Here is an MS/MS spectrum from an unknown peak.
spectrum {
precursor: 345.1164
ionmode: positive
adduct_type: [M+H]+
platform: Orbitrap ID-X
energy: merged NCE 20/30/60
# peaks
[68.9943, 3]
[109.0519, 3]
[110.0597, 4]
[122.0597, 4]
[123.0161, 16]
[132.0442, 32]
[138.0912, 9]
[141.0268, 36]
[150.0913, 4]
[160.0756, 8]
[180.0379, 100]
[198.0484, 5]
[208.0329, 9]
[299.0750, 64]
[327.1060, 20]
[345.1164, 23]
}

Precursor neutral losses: H2O (water) to 327.1060; C2H6O (ethanol) to 299.0750. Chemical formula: C14H15F3N4O3. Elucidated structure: CCOc1ccccc1NC(=O)Cn1nc(C(F)(F)F)n(C)c1=O.
